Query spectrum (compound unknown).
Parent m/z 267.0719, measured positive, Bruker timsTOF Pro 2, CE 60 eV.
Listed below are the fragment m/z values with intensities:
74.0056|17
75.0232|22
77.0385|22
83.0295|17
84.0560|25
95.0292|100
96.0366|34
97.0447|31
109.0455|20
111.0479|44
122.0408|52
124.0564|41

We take [M+H]+, so the intact neutral weighs 267.0719 - 1.0073 = 266.0646 Da.
33 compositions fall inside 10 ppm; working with C11H11FN4OS (+3.2 ppm; RDBE 8).
The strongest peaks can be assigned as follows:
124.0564 C7H7FN+, loss of C4H5N3OS
122.0408 C7H5FN+, loss of C4H7N3OS
111.0479 C6H6FN+, loss of C5H6N3OS
97.0447 C6H6F+, loss of C5H6N4OS
96.0366 C6H5F+, loss of C5H7N4OS
95.0292 C6H4F+, loss of C5H8N4OS
84.0560 C3H6N3+, loss of C8H6FNOS
77.0385 C6H5+, loss of C5H7FN4OS; phenyl
75.0232 C6H3+, loss of C5H9FN4OS
Annotation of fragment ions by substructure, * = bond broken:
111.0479 *Nc1ccc(F)cc1
97.0447 *c1ccc(F)cc1
96.0366 *c1ccc(F)cc1
95.0292 *c1ccc(F)cc1
The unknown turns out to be N-(4-fluorophenyl)-2-[(4-methyl-4H-1,2,4-triazol-3-yl)sulfanyl]acetamide; its formula is C11H11FN4OS and its SMILES is Cn1cnnc1SCC(=O)Nc1ccc(F)cc1.
Other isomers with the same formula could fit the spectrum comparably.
